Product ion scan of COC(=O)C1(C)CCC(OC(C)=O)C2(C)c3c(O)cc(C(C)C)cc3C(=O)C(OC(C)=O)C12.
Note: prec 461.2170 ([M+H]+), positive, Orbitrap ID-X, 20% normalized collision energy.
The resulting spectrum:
239.1069 (10%) (C16H15O2+)
267.1378 (4%) (C18H19O2+)
281.1539 (100%) (C19H21O2+)
299.1646 (9%) (C19H23O3+)
309.1487 (14%) (C20H21O3+)
313.1804 (2%) (C20H25O3+)
327.1590 (5%) (C20H23O4+)
341.1747 (99%) (C21H25O4+)
359.1852 (32%) (C21H27O5+)
